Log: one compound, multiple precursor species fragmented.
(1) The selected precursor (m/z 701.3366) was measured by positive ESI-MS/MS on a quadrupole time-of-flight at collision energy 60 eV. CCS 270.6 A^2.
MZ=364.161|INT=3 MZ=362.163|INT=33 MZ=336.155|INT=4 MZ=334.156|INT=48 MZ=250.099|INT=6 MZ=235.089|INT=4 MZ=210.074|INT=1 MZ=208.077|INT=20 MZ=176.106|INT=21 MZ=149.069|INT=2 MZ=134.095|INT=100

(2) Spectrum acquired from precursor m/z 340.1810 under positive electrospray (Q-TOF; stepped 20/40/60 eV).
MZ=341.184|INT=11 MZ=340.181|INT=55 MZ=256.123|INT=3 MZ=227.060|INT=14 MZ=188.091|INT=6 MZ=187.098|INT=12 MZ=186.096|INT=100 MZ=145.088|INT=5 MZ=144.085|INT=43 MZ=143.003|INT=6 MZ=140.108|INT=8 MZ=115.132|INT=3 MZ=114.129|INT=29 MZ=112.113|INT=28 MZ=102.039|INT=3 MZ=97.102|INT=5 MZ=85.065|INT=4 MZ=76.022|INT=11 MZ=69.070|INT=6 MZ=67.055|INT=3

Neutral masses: 339.1737 from 701.3366 as [2M+Na]+, 339.1737 from 340.1810 as [M+H]+.
formula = C15H25N5O2S
fragments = from the [M+H]+ precursor, 227.060 C8H11N4O2S+, 186.096 C9H16NOS+, 144.085 C7H14NS+, 114.129 C7H16N+, 112.113 C7H14N+
smiles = CC1CCCC(C)N1C(=O)CSc1nnnn1C1CCOCC1
name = 1-(2,6-dimethylpiperidin-1-yl)-2-{[1-(oxan-4-yl)-1H-1,2,3,4-tetrazol-5-yl]sulfanyl}ethan-1-one
